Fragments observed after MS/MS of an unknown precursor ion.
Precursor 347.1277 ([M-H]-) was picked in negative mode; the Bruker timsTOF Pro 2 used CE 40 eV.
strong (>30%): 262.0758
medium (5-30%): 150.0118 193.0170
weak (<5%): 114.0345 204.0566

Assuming [M-H]-, subtracting the adduct gives 347.1277 + 1.0073 = 348.1350 Da for the neutral.
Accurate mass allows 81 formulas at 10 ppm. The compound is C17H21ClN4O2 (-0.9 ppm, 9 rings plus double bonds).
Explained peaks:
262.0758 C13H13ClN3O-, loss of C4H7NO
193.0170 C9H6ClN2O-, loss of C8H14N2O
150.0118 C8H5ClN-, loss of C9H15N3O2
114.0345 C8H4N-, loss of C9H16ClN3O2
Fragment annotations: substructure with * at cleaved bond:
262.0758 *N1CCN(C(=O)c2cc3cc(Cl)ccc3[nH]2)CC1
193.0170 *N(*)C(=O)c1cc2cc(Cl)ccc2[nH]1
150.0118 *c1cc2cc(Cl)ccc2[nH]1
114.0345 *c1ccc2[nH]c(*)cc2c1
Answer: 4-(5-chloro-1H-indole-2-carbonyl)-N-(propan-2-yl)piperazine-1-carboxamide; C17H21ClN4O2; CC(C)NC(=O)N1CCN(C(=O)c2cc3cc(Cl)ccc3[nH]2)CC1
Caveat: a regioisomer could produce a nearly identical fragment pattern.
